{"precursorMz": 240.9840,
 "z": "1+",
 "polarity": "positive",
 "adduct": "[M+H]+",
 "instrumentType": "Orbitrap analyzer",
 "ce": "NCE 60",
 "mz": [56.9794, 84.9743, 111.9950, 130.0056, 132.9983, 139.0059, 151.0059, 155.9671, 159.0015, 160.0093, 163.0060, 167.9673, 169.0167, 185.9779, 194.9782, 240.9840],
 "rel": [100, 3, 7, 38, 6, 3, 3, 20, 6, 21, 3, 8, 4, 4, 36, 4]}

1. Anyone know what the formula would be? C9H5ClN2O2S
2. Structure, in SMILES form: O=C(O)c1csc(-c2ncccc2Cl)n1
